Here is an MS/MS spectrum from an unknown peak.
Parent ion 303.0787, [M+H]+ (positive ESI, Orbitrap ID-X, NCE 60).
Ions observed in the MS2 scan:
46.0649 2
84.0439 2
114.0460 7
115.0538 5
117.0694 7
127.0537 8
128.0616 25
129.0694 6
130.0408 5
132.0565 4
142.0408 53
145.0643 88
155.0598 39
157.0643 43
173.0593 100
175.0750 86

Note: [M+H]+ assumed; M = 303.0787 - 1.0073 = 302.0714 Da.
formula_candidates=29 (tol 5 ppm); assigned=C15H14N2O3S; error=-3.6 ppm; rdbe=10
Explaining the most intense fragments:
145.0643 C10H9O+, loss of C5H6N2O2S
129.0694 C10H9+, loss of C5H6N2O3S
128.0616 C10H8+, loss of C5H7N2O3S
117.0694 C9H9+, loss of C6H6N2O3S
115.0538 C9H7+, loss of C6H8N2O3S
114.0460 C9H6+, loss of C6H9N2O3S
Here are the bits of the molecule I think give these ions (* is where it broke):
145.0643 *Oc1ccc(*)c2ccccc12
129.0694 *c1ccc(*)c2ccccc12
128.0616 *c1ccc(*)c2ccccc12
Correct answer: COc1ccc(S(=O)(=O)n2cnc(C)c2)c2ccccc12 with formula C15H14N2O3S
